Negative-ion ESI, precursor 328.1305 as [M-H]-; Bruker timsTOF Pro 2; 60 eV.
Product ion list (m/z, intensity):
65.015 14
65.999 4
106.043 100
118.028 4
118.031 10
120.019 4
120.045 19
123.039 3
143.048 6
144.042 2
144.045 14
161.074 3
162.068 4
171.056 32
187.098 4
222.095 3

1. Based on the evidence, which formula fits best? C17H19N3O4
2. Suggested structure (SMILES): COc1ccc(Cn2cc(C(=O)N3CCC(C(=O)O)C3)cn2)cc1
